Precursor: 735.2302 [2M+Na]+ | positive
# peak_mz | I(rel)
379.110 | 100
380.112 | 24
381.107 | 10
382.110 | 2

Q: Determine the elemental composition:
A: C19H20N2O3S
Q: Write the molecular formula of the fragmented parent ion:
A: C38H40N4NaO6S2+
Q: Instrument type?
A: Bruker timsTOF Pro 2
Q: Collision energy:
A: 20 eV
Q: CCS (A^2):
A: 257.9
